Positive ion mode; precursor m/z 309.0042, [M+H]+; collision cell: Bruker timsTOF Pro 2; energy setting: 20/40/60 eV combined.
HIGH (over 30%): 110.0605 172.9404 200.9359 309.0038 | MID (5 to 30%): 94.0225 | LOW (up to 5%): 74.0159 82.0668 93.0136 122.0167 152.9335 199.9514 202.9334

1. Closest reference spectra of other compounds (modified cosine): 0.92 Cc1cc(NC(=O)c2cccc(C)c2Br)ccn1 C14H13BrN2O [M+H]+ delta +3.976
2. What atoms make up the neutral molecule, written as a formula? C13H10BrFN2O
3. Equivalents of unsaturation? 9
4. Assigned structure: Cc1cc(NC(=O)c2c(F)cccc2Br)ccn1
